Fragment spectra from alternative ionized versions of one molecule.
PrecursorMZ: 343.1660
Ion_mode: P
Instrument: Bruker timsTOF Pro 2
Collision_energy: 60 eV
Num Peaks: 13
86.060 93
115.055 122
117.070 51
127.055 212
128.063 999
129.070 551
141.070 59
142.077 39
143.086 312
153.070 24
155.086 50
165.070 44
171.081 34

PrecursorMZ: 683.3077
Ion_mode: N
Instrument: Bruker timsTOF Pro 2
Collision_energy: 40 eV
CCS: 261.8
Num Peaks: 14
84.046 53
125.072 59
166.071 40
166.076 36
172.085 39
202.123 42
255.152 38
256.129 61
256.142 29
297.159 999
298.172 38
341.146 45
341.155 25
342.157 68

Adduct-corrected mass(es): 342.1587 from 343.1660 as [M+H]+, 342.1575 from 683.3077 as [2M-H]-.
1. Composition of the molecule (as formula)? C19H22N2O4
2. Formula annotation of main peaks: from the [2M-H]- precursor, 297.159 C18H21N2O2-, 255.152 C16H19N2O-, 202.123 C13H16NO-, 125.072 C6H9N2O-, 84.046 C4H6NO-
3. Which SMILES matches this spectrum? Cc1noc(C)c1N(C)C(=O)CC1(C(=O)O)CCCc2ccccc21
